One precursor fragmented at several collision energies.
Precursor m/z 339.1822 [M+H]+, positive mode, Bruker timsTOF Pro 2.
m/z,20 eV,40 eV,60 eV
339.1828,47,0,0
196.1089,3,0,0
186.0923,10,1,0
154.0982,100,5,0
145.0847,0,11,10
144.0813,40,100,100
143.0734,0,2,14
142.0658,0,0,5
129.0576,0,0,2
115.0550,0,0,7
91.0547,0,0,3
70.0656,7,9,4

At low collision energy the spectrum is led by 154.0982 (C7H12N3O+); at high energy, 144.0813 (C10H10N+) takes over.
1. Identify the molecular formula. C19H22N4O2
2. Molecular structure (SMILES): Cc1nc(C2CCCN2C(=O)CCc2c[nH]c3c(C)cccc23)no1
